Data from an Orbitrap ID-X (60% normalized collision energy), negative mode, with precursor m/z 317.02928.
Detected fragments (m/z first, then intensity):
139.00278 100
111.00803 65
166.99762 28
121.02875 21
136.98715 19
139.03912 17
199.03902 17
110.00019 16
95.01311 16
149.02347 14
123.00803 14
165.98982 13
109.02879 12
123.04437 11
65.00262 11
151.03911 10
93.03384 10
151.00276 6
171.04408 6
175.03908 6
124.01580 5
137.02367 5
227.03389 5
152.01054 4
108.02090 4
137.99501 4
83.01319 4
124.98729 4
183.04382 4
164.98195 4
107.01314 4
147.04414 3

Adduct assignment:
[M-H]-
What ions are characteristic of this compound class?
151.00276 = flavonoid A-ring RDA ion (1,3A-)
From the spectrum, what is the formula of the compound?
C15H10O8
RDBE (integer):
11
Can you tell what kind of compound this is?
Phenylpropanoids and polyketides > Flavonoids
Structural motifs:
phenol, benzene ring
Common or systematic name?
Gossypetin
Which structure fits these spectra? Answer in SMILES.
O=c1c(O)c(-c2ccc(O)c(O)c2)oc2c(O)c(O)cc(O)c12
